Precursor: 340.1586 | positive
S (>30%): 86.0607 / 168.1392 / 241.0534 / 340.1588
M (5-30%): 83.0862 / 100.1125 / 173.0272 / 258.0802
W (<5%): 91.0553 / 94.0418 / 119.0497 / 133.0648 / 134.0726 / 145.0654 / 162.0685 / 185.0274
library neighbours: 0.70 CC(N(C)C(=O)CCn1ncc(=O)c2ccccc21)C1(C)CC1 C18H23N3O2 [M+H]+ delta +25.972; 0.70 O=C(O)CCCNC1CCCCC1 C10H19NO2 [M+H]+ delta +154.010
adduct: [M+H]+
candidate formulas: C17H23ClFN3O (-0.1 ppm), C10H22F5N5S (-0.8 ppm), C17H25NO4S (+2.6 ppm); 42 CHNOPSFCl formulas within 10 ppm
formula: C17H25NO4S
name: N-cyclohexyl-4-(4-methanesulfonylphenoxy)butanamide
smiles: CS(=O)(=O)c1ccc(OCCCC(=O)NC2CCCCC2)cc1
instrument: Bruker timsTOF Pro 2
collision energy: stepped 20/40/60 eV
ccs: 192.8
